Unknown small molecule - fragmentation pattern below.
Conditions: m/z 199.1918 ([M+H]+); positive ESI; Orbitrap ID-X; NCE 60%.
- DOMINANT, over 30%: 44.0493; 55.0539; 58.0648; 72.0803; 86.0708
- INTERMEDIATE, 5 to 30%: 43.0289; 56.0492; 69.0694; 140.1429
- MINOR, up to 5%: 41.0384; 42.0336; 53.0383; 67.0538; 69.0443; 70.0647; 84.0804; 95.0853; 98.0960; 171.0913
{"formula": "C10H22N4", "smiles": "NC(N)=NCCN1CCCCCCC1", "name": "guanethidine sulfate"}
